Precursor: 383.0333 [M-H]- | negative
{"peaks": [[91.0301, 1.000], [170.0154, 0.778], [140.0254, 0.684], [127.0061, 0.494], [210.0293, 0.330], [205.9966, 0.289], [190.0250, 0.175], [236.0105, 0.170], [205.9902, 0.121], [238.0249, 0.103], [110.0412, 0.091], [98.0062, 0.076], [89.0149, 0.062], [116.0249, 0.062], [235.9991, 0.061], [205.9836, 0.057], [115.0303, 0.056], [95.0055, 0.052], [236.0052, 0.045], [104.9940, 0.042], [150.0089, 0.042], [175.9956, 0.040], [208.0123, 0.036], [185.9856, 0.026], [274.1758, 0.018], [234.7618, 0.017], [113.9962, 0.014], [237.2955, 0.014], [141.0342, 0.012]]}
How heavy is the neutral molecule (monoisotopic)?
384.0401
Deduce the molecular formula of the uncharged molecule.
C16H9ClF4N4O
Fragment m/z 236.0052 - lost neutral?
C6H4F3N
Sum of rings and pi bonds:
12
Groups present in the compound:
amide; benzene ring; pyridine; pyrazole; trifluoromethyl; aryl fluoride; aryl chloride
Suggested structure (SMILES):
O=C(Nc1cccc(F)c1)c1cnn(-c2ncccc2Cl)c1C(F)(F)F
MS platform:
Bruker timsTOF Pro 2
Energy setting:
60 eV
Collision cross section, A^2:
181.5
